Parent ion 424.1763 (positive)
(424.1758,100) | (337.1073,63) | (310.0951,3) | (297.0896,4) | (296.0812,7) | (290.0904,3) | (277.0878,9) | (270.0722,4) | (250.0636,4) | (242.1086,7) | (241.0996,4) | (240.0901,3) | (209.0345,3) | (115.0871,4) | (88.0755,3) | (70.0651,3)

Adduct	[M+H]+
Neutral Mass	423.1682
Candidate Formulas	C15H33ClF2N3O2PS (+0.6 ppm), C14H29ClF3N5O2S (+1.8 ppm), C20H21F4N5O (+1.9 ppm), C13H31ClFN5O5S (-6.7 ppm), C13H31Cl2N5O6 (+9.2 ppm); 147 CHNOPSFCl formulas within 10 ppm
Formula	C20H21F4N5O
Smiles	Cc1cc(N2CCN(CCO)CC2)n2nc(C(F)(F)F)c(-c3ccc(F)cc3)c2n1
Instrument	Bruker timsTOF Pro 2
Collision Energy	20/40/60 eV combined
Ccs	196.5
